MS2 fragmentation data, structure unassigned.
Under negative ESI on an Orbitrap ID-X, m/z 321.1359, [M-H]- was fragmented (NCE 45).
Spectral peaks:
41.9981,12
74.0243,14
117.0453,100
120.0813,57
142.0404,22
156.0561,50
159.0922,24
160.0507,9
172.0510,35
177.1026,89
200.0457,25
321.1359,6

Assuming [M-H]-, what neutral mass results? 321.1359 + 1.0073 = 322.1432 Da.
Got 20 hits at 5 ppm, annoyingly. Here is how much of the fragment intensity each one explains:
C9H20FN8O2P +0.3 ppm, 73%
C18H18N4O2 +0.6 ppm, 100%
C15H19FN4O3 -2.9 ppm, 100%
Tied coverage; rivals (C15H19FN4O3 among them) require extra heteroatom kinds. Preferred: C18H18N4O2, +0.6 ppm, RDBE 12.
What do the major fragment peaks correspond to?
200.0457 C10H6N3O2-, loss of C8H11N
177.1026 C10H13N2O-, loss of C8H4N2O
172.0510 C9H6N3O-, loss of C9H11NO
159.0922 C10H11N2-, loss of C8H6N2O2
156.0561 C9H6N3-, loss of C9H11NO2
120.0813 C8H10N-, loss of C10H7N3O2
117.0453 C7H5N2-, loss of C11H12N2O2
These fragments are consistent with N-(2,6-dimethylphenyl)-2-[(1H-indazol-5-yl)formamido]acetamide, C18H18N4O2 (Cc1cccc(C)c1NC(=O)CNC(=O)c1ccc2[nH]ncc2c1).
